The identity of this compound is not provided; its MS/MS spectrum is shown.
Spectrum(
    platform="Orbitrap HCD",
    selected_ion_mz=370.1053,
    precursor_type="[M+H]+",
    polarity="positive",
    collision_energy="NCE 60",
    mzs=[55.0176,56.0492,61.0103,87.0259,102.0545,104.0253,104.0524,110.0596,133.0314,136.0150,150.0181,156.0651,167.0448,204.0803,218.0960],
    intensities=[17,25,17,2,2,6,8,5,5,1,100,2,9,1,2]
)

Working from [M+H]+: M = 370.1053 - 1.0073 = 369.0980 Da.
Even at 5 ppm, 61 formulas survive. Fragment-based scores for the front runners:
C14H14F3N7S -0.9 ppm, 85%
C14H22F2NO4PS +1.4 ppm, 100%
C13H18F3N3O4S +2.7 ppm, 100%
C15H19N3O6S -3.9 ppm, 99%
Tie-break: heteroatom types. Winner C15H19N3O6S (-3.9 ppm, RDBE 8); runner-up C13H18F3N3O4S needs more element kinds.
Formulas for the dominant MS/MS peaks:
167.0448 C7H7N2O3+, loss of C8H13NO3S
150.0181 C7H4NO3+, loss of C8H16N2O3S
133.0314 C5H9O2S+, loss of C10H11N3O4
110.0596 C6H8NO+, loss of C9H12N2O5S
104.0524 C4H10NS+, loss of C11H10N2O6
61.0103 C2H5S+, loss of C13H15N3O6
56.0492 C3H6N+, loss of C12H14N2O6S
55.0176 C3H3O+, loss of C12H17N3O5S
Spectrum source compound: CSCCC(NC(=O)CCNC(=O)c1ccc([N+](=O)[O-])cc1)C(=O)O, C15H19N3O6S.
